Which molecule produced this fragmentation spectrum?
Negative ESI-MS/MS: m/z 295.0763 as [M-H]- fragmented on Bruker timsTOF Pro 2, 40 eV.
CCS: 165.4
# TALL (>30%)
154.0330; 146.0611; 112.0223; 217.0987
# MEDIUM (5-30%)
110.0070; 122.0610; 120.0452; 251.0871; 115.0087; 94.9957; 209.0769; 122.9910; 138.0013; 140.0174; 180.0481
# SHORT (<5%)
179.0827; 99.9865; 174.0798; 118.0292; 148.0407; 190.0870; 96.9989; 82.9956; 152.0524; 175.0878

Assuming [M-H]-, what neutral mass results? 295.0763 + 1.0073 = 296.0836 Da.
Exam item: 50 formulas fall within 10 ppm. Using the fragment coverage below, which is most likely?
C13H16N2O4S +1.7 ppm, 100%
C8H17ClN6O2S +4.6 ppm, 97%
C9H15F2N4O3P -4.8 ppm, 100%
Tie-break: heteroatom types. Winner C13H16N2O4S (+1.7 ppm, RDBE 7); runner-up C9H15F2N4O3P needs more element kinds.
Top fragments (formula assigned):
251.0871 C12H15N2O2S-, loss of carbon dioxide (CO2)
154.0330 C7H8NOS-, loss of C6H7NO3
112.0223 C5H6NS-, loss of C8H9NO4
110.0070 C5H4NS-, loss of C8H11NO4
94.9957 C5H3S-, loss of C8H12N2O4
Structure: CC(=O)NCc1ccc(C(=O)N2CCCC2C(=O)O)s1 (C13H16N2O4S).
